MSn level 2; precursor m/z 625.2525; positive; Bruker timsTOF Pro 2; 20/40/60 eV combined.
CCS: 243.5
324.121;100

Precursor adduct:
[2M+Na]+
Elemental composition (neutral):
C17H19NO4
Note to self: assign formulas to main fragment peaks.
324.121 C17H19NNaO4+
Write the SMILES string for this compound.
CCc1oc(C(=O)N(C)c2ccccc2C(=O)OC)cc1C
Assigned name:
methyl 2-(N-methyl-5-ethyl-4-methylfuran-2-amido)benzoate
